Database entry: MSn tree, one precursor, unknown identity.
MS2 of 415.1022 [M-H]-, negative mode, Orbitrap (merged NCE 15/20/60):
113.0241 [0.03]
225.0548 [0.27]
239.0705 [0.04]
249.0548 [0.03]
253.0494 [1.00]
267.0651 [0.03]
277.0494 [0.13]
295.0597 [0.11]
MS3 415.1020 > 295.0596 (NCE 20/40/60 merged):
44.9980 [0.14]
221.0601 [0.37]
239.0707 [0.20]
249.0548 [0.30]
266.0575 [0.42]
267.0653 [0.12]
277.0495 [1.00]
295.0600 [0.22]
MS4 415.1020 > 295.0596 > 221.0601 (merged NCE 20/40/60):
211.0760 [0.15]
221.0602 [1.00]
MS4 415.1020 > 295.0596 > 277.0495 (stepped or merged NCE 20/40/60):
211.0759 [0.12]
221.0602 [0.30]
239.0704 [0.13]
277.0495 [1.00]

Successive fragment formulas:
C21H19O9- -(C4H8O4)-> C17H11O5- -(C2H2O3)-> C15H9O2-
C21H19O9- -(C4H8O4)-> C17H11O5- -(H2O)-> C17H9O4-
FORMULA: C21H20O9
NP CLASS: Polyketides > Polycyclic aromatic polyketides
SMILES: Cc1cc(OC2OC(CO)C(O)C(O)C2O)c2c(c1)C(=O)c1cccc(O)c1C2=O
NAME: Chrysophanein
REPORTED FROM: Picramnia latifolia
